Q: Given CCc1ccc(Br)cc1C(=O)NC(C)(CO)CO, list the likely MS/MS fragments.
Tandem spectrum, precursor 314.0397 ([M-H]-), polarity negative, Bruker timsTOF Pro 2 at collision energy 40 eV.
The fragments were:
- high (above 30% of base peak): 78.9177
- mid (5-30%): 226.9714	266.0210
